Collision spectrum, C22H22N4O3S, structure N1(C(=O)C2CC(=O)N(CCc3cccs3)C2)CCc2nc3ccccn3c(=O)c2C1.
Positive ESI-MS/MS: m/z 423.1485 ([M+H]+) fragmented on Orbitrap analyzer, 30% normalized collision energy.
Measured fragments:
medium [5 to 30%]	423.148 / 311.114 / 256.108 / 202.098 / 200.082 / 173.071 / 152.053 / 123.026
tall [over 30%]	325.129 / 313.130 / 296.103 / 284.103 / 230.092 / 185.071 / 140.053 / 111.026
